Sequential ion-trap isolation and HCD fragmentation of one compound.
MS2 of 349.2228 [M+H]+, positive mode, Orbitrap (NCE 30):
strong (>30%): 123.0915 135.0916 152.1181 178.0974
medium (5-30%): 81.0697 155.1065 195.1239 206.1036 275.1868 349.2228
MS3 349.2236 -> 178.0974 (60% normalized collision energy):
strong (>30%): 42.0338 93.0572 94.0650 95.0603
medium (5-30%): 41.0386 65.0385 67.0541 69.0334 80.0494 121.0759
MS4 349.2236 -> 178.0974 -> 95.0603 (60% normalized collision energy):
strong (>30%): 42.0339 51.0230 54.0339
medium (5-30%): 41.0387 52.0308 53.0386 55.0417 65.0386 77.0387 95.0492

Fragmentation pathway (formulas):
C18H29N4O3+ -(C9H17NO2)-> C9H12N3O+ -(C4H5NO)-> C5H7N2+
1. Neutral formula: C18H28N4O3
2. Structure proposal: C1CC(NC(=O)N2CCC(c3cnn(C)c3)C2)CCC1C(=O)OCC
